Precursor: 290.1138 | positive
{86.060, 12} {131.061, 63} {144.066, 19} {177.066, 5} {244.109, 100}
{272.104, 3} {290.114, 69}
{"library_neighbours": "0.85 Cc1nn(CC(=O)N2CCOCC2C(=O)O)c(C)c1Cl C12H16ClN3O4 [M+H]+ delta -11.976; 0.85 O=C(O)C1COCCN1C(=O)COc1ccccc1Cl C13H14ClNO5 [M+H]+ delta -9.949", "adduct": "[M+H]+", "formula": "C14H15N3O4", "precursor_ion": "C14H16N3O4+", "smiles": "O=C(O)C1COCCN1C(=O)Cn1ncc2ccccc21", "instrument": "Bruker timsTOF Pro 2", "collision_energy": "20 eV", "ccs": "163.8"}
